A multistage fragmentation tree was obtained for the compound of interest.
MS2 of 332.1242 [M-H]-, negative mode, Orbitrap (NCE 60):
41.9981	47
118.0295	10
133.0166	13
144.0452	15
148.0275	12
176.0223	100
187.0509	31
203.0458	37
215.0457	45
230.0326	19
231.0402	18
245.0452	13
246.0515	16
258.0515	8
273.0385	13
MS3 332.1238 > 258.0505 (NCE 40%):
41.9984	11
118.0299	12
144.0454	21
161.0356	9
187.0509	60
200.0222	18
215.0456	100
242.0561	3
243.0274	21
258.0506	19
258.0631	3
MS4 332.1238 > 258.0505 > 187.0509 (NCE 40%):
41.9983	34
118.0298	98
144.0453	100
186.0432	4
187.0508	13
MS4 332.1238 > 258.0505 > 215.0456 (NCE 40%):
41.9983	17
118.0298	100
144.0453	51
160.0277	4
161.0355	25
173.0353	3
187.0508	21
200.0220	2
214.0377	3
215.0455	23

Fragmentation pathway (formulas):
C16H18N3O5- -(C4H10O)-> C12H8N3O4- -(C2HNO2)-> C10H7N2O2-
C16H18N3O5- -(C4H10O)-> C12H8N3O4- -(CHNO)-> C11H7N2O3-
{"formula": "C16H19N3O5", "class": "Pyrimidines and pyrimidine derivatives", "smiles": "C1(O)(C(C)C)NC(=O)C(C)n2c1nc1c(c2=O)C=C(OC)C=CO1"}
